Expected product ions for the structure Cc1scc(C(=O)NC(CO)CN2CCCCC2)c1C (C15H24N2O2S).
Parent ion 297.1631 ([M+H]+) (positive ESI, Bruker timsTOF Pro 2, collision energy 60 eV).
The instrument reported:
77.0397 4
98.0970 5 C6H12N+
111.0272 36 C6H7S+
136.0225 3 C7H6NS+
138.0380 26 C7H8NS+
139.0225 100 C7H7OS+
164.0538 3 C9H10NS+
